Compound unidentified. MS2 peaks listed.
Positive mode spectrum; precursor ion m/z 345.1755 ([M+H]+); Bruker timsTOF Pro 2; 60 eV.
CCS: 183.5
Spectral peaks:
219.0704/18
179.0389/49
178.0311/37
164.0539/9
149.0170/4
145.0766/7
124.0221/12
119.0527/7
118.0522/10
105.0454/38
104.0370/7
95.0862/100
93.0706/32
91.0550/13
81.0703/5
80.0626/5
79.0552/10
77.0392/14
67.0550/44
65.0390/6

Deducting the [M+H]+ adduct from the precursor gives 345.1755 - 1.0073 = 344.1682 Da.
Elemental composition C18H24N4OS (+3.3 ppm, RDBE 9), picked from 49 formulas within 10 ppm.
Explaining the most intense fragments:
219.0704 C10H11N4S+, loss of C8H14O
179.0389 C7H7N4S+, loss of C11H18O
95.0862 C7H11+, loss of C11H14N4OS
93.0706 C7H9+, loss of C11H16N4OS
67.0550 C5H7+, loss of C13H18N4OS
Fragment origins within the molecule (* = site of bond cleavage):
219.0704 *Sc1nnc(-c2cccnc2)n1CC=C
179.0389 *Sc1nnc(-c2cccnc2)n1*
95.0862 *CC1(C*)CCCC1
93.0706 *CC1(C*)CCCC1
Answer: C18H24N4OS, C=CCn1c(SCC2(COC)CCCC2)nnc1-c1cccnc1
